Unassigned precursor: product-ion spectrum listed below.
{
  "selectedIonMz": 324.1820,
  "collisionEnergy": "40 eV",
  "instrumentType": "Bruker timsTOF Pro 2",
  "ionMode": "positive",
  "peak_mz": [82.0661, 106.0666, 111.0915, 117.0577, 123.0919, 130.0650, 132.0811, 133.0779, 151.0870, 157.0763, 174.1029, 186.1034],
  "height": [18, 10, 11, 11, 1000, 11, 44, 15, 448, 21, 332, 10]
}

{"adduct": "[M+H]+", "formula": "C18H21N5O", "name": "N-[3-(2-methylphenyl)-1H-pyrazol-5-yl]-2-(1,3,5-trimethyl-1H-pyrazol-4-yl)acetamide", "smiles": "Cc1ccccc1-c1cc(NC(=O)Cc2c(C)nn(C)c2C)[nH]n1"}
